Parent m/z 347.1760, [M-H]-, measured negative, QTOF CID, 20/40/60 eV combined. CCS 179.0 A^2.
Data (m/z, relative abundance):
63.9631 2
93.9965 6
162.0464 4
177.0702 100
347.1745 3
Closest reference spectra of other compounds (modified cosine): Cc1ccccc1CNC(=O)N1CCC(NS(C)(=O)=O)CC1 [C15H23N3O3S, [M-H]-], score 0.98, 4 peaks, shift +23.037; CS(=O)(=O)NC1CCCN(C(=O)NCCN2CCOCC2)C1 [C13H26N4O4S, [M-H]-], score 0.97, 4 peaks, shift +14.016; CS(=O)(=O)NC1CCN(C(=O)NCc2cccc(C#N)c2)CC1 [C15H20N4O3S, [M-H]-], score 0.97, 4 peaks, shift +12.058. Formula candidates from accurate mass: C14H28N4O4S (+0.4 ppm), C17H24F4N2O (+2.3 ppm), C17H30ClFN2S (+8.8 ppm); 40 CHNOPSFCl formulas within 10 ppm. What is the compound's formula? C14H28N4O4S. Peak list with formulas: 177.0702 C6H13N2O2S-; 162.0464 C5H10N2O2S-; 93.9965 CH4NO2S-. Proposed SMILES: CC(CN1CCOCC1)NC(=O)N1CCCC(NS(C)(=O)=O)C1.
